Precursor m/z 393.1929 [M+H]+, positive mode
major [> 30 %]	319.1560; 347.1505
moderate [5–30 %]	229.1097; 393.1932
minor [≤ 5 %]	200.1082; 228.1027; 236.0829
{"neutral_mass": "392.1848", "candidate_formulas": "C22H24N4O3 (+2.0 ppm), C19H28ClF3N2O (+3.6 ppm), C19H30F2O4S (+6.0 ppm); 92 CHNOPSFCl formulas within 10 ppm", "formula": "C22H24N4O3", "precursor_ion": "C22H25N4O3+", "fragments": "347.1505 C20H19N4O2+, 319.1560 C19H19N4O+, 229.1097 C12H13N4O+", "smiles": "CCOC(C(=O)N1CCC(c2nc(-c3ccccn3)no2)CC1)c1ccccc1", "instrument": "Bruker timsTOF Pro 2", "collision_energy": "20 eV", "ccs": "184.4"}
